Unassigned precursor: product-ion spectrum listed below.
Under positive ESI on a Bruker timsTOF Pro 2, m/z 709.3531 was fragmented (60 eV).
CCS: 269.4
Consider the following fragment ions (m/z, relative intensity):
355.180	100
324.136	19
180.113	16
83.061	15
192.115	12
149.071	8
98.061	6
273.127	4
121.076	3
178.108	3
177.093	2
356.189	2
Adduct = [2M+H]+
Formula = C16H26N4O3S
Smiles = CN1C(=O)CC(CNS(=O)(=O)CC2CCCC2)C1c1nccn1C
